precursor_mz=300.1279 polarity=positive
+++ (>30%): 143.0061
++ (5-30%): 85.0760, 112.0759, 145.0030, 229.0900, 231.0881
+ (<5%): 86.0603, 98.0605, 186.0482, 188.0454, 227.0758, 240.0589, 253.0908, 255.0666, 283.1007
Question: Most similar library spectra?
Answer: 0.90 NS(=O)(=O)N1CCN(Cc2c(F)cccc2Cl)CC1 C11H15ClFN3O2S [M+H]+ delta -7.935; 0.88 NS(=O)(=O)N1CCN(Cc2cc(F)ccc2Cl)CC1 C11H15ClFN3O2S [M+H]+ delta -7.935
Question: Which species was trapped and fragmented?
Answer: [M+H]+
Question: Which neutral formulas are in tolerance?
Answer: C14H19ClFN3O (+1.9 ppm), C12H23F2NOS2 (+5.7 ppm), C9H19F2N5O2S (-7.1 ppm), C15H14FN5O (+8.0 ppm); 30 CHNOPSFCl formulas within 10 ppm
Question: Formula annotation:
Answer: C14H19ClFN3O
Question: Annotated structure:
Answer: NCCC(=O)N1CCN(Cc2c(F)cccc2Cl)CC1
Question: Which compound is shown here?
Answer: 3-amino-1-{4-[(2-chloro-6-fluorophenyl)methyl]piperazin-1-yl}propan-1-one
Question: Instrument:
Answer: Bruker timsTOF Pro 2
Question: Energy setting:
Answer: 40 eV
Question: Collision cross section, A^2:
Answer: 173.2
